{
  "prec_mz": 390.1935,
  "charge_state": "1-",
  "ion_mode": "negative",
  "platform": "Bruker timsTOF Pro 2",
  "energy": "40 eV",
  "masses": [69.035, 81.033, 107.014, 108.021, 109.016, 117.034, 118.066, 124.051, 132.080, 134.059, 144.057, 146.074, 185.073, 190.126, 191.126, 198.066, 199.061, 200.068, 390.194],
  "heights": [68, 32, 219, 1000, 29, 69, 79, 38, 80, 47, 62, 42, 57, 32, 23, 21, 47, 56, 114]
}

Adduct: [M-H]-
Neutral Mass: 391.2008
Precursor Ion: C22H24N5O2-
Fragments: 132.080 C9H10N-; 118.066 C8H8N-; 108.021 C4H2N3O-
Formula: C22H25N5O2
Smiles: O=C(Nc1cnn(Cc2ccccn2)c1)C(c1ccccc1)N1CCC(O)CC1
